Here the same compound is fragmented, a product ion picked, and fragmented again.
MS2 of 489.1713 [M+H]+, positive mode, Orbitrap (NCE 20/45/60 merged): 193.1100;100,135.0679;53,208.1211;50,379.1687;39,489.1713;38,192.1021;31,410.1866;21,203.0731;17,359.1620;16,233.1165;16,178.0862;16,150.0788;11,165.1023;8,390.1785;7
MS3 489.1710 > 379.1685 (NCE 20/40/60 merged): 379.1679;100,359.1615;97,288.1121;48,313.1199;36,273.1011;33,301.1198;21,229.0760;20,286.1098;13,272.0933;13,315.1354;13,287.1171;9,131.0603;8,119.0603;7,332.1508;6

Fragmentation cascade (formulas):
C22H26FN6O4S+ -(C2H6O3S)-> C20H20FN6O+
1. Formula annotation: C22H25FN6O4S
2. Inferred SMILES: COc1cc(N2CCOCC2)ccc1Nc1ncc(F)c(Nc2ccccc2NS(C)(=O)=O)n1
